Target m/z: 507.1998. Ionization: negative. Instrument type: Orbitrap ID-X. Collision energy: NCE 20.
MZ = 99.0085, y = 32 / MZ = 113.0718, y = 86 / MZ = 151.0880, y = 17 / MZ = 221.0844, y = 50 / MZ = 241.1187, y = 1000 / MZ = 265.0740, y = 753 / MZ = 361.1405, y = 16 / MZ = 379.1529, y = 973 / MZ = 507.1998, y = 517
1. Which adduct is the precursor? [M-H]-
2. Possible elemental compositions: C22H38Cl2F4N2S (+0.4 ppm), C20H37ClF3N2O5P (-2.0 ppm), C24H41ClO5S2 (-2.6 ppm), C24H33ClN4O6 (-3.5 ppm); 174 CHNOPSFCl formulas within 5 ppm
3. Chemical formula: C24H33ClN4O6
4. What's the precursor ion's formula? C24H32ClN4O6-
5. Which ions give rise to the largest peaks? 379.1529 C18H24ClN4O3-, 241.1187 C11H17N2O4-, 113.0718 C5H9N2O-
6. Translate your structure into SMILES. CCOC1OC(=O)CC1NC(=O)C1CCCN1C(=O)C(NC(=O)c1ccc(N)c(Cl)c1)C(C)(C)C
7. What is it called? Belnacasan
